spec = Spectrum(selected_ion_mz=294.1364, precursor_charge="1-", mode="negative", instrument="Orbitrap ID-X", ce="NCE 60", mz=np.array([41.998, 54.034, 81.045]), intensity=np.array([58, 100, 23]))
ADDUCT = [M-H]-
CANDIDATE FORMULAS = C16H17N5O (+1.2 ppm), C8H18F5N5O (+1.8 ppm), C12H22FNO6 (+1.9 ppm), C13H18FN5O2 (-2.6 ppm); 10 CHNOPSFCl formulas within 5 ppm
FORMULA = C16H17N5O
FRAGMENTS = 81.045 C4H5N2-; 54.034 C3H4N-; 41.998 CNO-
DIAGNOSTIC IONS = 41.998 = cyanate
SMILES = Cn1nccc1C(=O)NCCc1cnn(-c2ccccc2)c1
